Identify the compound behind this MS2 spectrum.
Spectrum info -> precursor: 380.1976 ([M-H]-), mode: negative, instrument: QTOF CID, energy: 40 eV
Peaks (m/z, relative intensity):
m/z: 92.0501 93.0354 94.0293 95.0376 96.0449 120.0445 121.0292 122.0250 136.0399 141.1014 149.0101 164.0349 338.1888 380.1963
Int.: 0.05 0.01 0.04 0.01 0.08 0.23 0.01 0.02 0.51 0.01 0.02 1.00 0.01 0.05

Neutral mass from [M-H]-: 380.1976 + 1.0073 = 381.2049 Da.
10 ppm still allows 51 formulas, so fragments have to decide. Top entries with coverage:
C22H27N3O3 -1.0 ppm, 100%
C17H28ClN7O +1.3 ppm, 100%
C16H28N7O2P +1.7 ppm, 100%
C17H27F4N3O2 +2.5 ppm, 100%
Equal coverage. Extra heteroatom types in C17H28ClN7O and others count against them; C22H27N3O3 stands (-1.0 ppm, RDBE 11).
Formulas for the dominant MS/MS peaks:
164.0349 C8H6NO3-, loss of C14H20N2
136.0399 C7H6NO2-, loss of C15H20N2O
120.0445 C7H6NO-, loss of C15H20N2O2
96.0449 C5H6NO-, loss of C17H20N2O2
92.0501 C6H6N-, loss of C16H20N2O3
Substructures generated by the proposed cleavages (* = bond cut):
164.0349 *C(=O)Cn1c(C)cc(O)cc1=O
136.0399 *Cn1c(C)cc(O)cc1=O
120.0445 *Cn1c(C)cc(*)cc1=O
Structure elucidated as C1CN(C(=O)Cn2c(C)cc(O)cc2=O)CC12CCN(Cc1ccccc1)C2; its formula is C22H27N3O3.
